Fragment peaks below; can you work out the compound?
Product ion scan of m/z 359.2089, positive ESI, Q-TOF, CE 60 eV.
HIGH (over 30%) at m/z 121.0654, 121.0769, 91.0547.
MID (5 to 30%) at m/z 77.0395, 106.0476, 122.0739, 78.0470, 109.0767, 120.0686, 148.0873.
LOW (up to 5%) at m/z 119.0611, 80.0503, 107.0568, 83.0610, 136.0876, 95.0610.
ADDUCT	[M+H]+
FORMULA	C19H26N4O3
SMILES	COCC(=O)NC1CN(Cc2cccc(OC)c2)CC1c1nccn1C
